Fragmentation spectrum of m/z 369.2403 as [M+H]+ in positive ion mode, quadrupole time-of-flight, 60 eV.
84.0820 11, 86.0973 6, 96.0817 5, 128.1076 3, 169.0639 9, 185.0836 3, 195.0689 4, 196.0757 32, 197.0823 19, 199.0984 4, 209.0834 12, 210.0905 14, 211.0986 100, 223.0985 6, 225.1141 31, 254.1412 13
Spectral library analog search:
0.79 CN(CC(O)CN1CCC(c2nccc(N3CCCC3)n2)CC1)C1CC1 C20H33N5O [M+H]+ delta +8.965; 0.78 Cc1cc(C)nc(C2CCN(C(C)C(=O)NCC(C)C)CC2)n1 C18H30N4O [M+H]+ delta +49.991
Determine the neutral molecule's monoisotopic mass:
368.2325
Proposed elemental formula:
C20H28N6O
Major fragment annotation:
254.1412 C14H16N5+; 225.1141 C13H13N4+; 211.0986 C12H11N4+; 209.0834 C12H9N4+; 197.0823 C11H9N4+
Neutral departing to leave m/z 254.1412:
C6H13NO
Signature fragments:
84.0820 = tetrahydropyridinium (piperidine type)
Give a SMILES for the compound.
c1ncncc1-c1ccnc(C2CCN(CC(O)CN(C)C3CC3)CC2)n1
